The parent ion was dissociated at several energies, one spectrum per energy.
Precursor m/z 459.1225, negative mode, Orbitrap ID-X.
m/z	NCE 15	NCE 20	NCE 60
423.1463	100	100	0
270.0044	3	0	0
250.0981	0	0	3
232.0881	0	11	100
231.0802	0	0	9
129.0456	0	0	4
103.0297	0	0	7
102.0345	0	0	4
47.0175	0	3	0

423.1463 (C25H19N4O3-) rules the low-energy spectrum, and 232.0881 (C15H10N3-) rules the high-energy one.
Q: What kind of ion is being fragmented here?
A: [M+Cl]-
Q: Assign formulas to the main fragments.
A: 423.1463 C25H19N4O3-, 232.0881 C15H10N3-
Q: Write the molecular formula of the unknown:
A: C25H20N4O3
Q: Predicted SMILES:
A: CCOC(=O)c1cccc(NC(=O)c2cnc(-c3ccccc3)nc2-c2ccncc2)c1
Q: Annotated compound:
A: ETHYL 3-[2-PHENYL-4-(PYRIDIN-4-YL)PYRIMIDINE-5-AMIDO]BENZOATE
